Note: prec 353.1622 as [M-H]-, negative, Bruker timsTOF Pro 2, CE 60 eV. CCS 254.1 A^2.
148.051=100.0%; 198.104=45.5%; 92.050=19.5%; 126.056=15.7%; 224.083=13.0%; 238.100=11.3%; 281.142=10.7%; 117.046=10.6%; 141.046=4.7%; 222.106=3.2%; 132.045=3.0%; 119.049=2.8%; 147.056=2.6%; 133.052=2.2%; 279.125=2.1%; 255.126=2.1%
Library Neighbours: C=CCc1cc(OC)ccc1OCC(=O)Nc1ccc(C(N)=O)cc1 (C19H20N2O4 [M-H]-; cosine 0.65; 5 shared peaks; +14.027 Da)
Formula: C19H22N4O3
Fragments: 281.142 C16H17N4O-, 238.100 C14H12N3O-, 224.083 C13H10N3O-, 198.104 C12H12N3-, 148.051 C7H6N3O-, 141.046 C9H5N2-, 126.056 C6H8NO2-, 92.050 C6H6N-
Smiles: O=C(CN1CCCC1C(=O)O)Nc1cc(C2CC2)nn1-c1ccccc1
